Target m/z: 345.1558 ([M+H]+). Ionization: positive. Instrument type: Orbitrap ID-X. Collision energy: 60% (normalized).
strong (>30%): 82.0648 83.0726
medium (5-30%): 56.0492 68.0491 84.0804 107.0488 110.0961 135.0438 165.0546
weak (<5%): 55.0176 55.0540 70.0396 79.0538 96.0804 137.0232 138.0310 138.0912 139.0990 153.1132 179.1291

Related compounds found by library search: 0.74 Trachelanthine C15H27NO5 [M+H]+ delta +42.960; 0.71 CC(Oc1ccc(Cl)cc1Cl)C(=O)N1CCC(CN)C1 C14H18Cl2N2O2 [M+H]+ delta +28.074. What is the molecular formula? C17H20N4O4. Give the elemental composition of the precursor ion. C17H21N4O4+. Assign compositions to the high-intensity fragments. 84.0804 C5H10N+, 83.0726 C5H9N+, 82.0648 C5H8N+. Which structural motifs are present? amide, benzene ring, piperidine. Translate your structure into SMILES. CC(Oc1ccc2c(c1)OCO2)C(=O)N1CCC(n2nccn2)CC1.
